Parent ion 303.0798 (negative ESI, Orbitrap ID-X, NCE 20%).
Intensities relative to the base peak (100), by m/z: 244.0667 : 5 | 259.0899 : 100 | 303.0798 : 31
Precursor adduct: [M-H]-
Anyone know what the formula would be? C15H16N2O3S
What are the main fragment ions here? 259.0899 C14H15N2OS-, 244.0667 C13H12N2OS-
Structural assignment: CCCCc1c(O)nc2sc3cc(OC)ccc3n2c1=O
Record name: 3-butyl-2-hydroxy-8-methoxy-4H-pyrimido[2,1-b][1,3]benzothiazol-4-one
